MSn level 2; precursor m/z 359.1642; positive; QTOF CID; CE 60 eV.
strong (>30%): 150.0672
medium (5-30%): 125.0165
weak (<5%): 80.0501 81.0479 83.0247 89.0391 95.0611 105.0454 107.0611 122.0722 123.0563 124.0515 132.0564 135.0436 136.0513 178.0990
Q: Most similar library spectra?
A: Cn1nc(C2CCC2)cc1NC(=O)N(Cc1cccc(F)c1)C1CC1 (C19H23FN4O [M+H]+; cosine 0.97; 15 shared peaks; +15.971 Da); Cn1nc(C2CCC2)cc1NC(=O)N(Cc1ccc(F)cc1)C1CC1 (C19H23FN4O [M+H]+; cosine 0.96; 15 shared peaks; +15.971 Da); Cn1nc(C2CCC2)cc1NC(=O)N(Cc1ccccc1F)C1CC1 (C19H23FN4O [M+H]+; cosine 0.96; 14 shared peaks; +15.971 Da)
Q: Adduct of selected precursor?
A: [M+H]+
Q: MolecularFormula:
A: C19H23ClN4O
Q: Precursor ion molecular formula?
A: C19H24ClN4O+
Q: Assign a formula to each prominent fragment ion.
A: 125.0165 C7H6Cl+
Q: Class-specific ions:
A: 125.0165 = chlorobenzyl
Q: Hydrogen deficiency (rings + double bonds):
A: 10
Q: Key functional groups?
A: urea; benzene ring; pyrazole; aryl chloride
Q: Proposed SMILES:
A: Cn1nc(C2CCC2)cc1NC(=O)N(Cc1ccc(Cl)cc1)C1CC1
